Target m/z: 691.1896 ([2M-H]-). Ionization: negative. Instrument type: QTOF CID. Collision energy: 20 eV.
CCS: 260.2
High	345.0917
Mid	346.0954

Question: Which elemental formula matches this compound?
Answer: C17H18N2O4S
Question: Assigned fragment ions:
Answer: 345.0917 C17H17N2O4S-
